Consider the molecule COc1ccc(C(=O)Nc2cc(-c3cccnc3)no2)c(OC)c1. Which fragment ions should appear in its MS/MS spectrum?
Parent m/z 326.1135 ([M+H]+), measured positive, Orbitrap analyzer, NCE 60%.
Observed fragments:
Large, above 30% of base peak	105.0444,150.0548 [C8H8NO2+],165.0546 [C9H9O3+]
Medium, 5-30%	79.0413 [C5H5N+],80.0492 [C5H6N+],107.0601,109.0645 [C7H9O+],122.0359,135.0551,137.0596 [C8H9O2+],151.0389 [C8H7O3+],164.0705 [C9H10NO2+],222.0763
Small, below 5%	117.0444 [C7H5N2+],161.0581 [C8H7N3O+]
